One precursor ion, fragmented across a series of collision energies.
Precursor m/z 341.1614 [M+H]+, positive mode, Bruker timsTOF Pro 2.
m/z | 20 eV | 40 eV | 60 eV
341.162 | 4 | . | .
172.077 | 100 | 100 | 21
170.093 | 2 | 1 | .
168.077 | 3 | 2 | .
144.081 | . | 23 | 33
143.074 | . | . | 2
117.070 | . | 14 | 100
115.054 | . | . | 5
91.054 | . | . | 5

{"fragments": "172.077 C11H10NO+, 144.081 C10H10N+", "formula": "C18H20N4O3", "smiles": "Cc1cc(C)c2cc(C(=O)N3CCOC(c4nnc(C)o4)C3)[nH]c2c1"}
